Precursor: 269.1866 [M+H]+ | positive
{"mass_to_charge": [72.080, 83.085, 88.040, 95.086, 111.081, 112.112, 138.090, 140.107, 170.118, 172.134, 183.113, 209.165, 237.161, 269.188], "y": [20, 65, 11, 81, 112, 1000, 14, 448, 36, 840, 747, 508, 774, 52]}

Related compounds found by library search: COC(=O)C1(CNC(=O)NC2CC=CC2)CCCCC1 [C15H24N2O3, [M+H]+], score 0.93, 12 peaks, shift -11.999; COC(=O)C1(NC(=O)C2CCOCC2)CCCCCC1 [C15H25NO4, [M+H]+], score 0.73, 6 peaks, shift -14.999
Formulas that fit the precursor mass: C14H24N2O3 (+2.4 ppm), C8H25N6O2P (+6.2 ppm), C7H21FN8O2 (+8.1 ppm), C14H27ClF2 (+8.9 ppm); 10 CHNOPSFCl formulas within 10 ppm
State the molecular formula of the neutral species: C14H24N2O3
SMILES: C1CCCCC1(CNC(=O)NC(C)C=C)C(=O)OC
Instrument: Bruker timsTOF Pro 2
Collision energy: 20 eV
CCS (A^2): 161.0
